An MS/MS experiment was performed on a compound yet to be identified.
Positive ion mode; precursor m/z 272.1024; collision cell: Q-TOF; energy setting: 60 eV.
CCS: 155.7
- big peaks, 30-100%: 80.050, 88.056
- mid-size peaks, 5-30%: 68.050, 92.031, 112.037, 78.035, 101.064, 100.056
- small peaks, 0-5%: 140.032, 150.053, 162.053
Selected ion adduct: [M+H]+. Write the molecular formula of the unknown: C9H13F4N3O2. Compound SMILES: NC(=O)C1CC(F)CN1CC(=O)NCC(F)(F)F.
